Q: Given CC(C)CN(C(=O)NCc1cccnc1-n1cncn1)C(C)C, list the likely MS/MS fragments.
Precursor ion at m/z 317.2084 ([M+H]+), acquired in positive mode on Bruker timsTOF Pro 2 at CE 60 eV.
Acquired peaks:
S over 30%: 78.0337 / 104.0501 / 105.0448 / 132.0566 / 159.0670. M 5 to 30%: 77.0387 / 80.0486 / 118.0529. W up to 5%: 102.0348 / 104.0564 / 129.0456 / 160.0749.
CCS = 176.7
